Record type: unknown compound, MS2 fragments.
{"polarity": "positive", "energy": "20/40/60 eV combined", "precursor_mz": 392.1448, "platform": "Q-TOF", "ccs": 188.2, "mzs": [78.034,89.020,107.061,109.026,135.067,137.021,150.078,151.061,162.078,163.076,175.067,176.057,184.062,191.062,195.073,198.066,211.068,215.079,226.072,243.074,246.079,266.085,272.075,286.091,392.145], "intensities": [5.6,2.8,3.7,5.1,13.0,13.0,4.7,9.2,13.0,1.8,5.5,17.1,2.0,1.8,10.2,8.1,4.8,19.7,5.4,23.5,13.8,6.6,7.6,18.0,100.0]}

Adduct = [M+H]+
Precursor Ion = C17H17F3N7O+
Formula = C17H16F3N7O
Groups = pyridine; pyrrolidine; pyrimidine; trifluoromethyl
Smiles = Cc1ncc(-c2noc(C3(C(F)(F)F)CCN(c4ccccn4)C3)n2)c(N)n1
